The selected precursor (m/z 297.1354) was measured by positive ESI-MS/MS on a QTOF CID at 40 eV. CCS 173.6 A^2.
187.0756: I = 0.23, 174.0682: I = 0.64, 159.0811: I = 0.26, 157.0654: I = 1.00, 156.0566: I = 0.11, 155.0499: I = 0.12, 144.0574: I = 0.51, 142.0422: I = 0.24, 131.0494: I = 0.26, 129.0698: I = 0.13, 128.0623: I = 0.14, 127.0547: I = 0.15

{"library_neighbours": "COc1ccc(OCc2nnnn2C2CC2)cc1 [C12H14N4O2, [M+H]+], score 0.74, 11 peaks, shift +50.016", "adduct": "[M+H]+", "neutral_mass": "296.1273", "candidate_formulas": "C13H25FO2S2 (+0.4 ppm), C16H16N4O2 (+2.7 ppm), C15H21ClN2O2 (-3.5 ppm), C13H26ClO3P (-9.1 ppm); 29 CHNOPSFCl formulas within 10 ppm", "formula": "C16H16N4O2", "fragments": "187.0756 C12H11O2+; 159.0811 C11H11O+; 157.0654 C11H9O+; 155.0499 C11H7O+; 131.0494 C9H7O+; 129.0698 C10H9+; 128.0623 C10H8+; 127.0547 C10H7+", "groups": "methoxy; benzene ring", "smiles": "O(C)c1ccc2ccc(OCc3nnnn3C3CC3)cc2c1"}
